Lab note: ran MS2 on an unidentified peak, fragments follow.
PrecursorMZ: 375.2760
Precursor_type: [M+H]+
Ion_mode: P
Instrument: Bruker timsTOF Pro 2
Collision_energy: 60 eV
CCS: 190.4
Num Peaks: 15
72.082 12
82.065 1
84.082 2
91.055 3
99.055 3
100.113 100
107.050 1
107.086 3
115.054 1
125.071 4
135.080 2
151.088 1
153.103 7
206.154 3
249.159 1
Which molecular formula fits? C21H34N4O2
Suggested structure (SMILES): CCN(CC)CCOc1ccccc1CNC(=O)N1CCN2CCC1CC2
Chemical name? N-({2-[2-(diethylamino)ethoxy]phenyl}methyl)-1,4-diazabicyclo[3.2.2]nonane-4-carboxamide
